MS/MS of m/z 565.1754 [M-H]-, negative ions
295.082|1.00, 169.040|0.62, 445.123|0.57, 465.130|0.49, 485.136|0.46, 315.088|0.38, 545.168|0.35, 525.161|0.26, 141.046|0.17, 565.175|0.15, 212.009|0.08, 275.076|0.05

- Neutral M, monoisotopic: 566.1824
- Chemical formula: C27H25F3N8OS
- Formula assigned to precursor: C27H24F3N8OS-
- Assign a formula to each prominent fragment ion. 545.168 C27H23F2N8OS-, 525.161 C27H22FN8OS-, 315.088 C13H14F3N4S-, 212.009 C8H4F2N3S-, 141.046 C9H5N2-
- In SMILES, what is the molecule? N#Cc1cc2cc(CN3CCC(Nc4ncnc5sc(CC(F)(F)F)cc45)CC3)c(O)cc2n1Cc1cn[nH]c1
- Instrument: Orbitrap ID-X
- Which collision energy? merged NCE 15/20/30/60
